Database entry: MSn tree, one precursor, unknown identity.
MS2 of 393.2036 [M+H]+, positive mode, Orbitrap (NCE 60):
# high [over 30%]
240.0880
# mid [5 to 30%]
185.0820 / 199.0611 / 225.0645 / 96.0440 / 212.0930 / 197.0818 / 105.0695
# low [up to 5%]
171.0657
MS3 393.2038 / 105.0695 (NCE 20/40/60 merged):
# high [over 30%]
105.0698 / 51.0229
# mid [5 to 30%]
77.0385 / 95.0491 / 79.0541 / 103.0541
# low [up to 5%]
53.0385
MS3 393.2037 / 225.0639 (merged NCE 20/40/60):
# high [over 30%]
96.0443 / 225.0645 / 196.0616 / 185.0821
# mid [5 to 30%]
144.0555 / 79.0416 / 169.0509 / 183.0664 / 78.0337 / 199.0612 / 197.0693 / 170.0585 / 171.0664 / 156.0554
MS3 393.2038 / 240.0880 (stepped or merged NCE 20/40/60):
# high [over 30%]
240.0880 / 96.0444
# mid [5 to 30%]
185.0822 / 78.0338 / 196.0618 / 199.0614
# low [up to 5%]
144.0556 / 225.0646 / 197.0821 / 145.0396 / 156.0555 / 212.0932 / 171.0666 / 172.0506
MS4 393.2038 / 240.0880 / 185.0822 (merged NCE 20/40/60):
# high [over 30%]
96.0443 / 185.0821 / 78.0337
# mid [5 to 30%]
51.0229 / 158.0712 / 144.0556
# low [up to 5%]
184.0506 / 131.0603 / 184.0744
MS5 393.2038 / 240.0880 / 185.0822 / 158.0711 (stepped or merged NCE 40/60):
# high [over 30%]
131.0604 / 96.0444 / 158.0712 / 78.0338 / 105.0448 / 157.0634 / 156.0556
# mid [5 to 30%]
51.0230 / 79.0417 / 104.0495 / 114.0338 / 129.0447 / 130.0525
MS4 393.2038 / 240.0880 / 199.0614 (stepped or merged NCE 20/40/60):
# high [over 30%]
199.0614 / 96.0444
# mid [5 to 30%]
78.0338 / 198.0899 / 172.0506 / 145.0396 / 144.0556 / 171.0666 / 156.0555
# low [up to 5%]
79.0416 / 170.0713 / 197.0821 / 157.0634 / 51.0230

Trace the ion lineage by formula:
C21H25N6O2+, minus C13H16N6O2 gives C8H9+
C21H25N6O2+, minus C10H18NO gives C11H7N5O+
C21H25N6O2+, minus C9H15NO gives C12H10N5O+, minus C2HNO gives C10H9N4+, minus CHN gives C9H8N3+
C21H25N6O2+, minus C9H15NO gives C12H10N5O+, minus C2H3N gives C10H7N4O+
- Suggest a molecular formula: C21H24N6O2
- Give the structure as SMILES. COC1C2CC3CN(C(=O)Nc4c(-c5cnn(C)c5)nc5ccccn45)C1C3C2
